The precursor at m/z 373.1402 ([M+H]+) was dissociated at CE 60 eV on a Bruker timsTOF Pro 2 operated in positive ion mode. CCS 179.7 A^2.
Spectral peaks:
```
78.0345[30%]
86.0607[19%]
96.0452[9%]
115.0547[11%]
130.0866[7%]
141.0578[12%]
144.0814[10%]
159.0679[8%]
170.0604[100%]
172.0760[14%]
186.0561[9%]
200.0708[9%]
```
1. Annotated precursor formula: C19H21N2O6+
2. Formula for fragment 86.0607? C4H8NO+
3. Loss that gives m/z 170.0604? C8H13NO5
4. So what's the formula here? C19H20N2O6
5. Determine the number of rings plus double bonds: 11
6. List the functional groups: ester; amide; alcohol; methoxy; benzene ring; pyridine; pyrrolidine
7. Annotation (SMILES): C1C(O)CN(C(=O)COc2ccc(Oc3ccccn3)cc2)C1C(=O)OC
8. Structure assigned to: methyl (2S,4R)-4-hydroxy-1-{2-[4-(pyridin-2-yloxy)phenoxy]acetyl}pyrrolidine-2-carboxylate
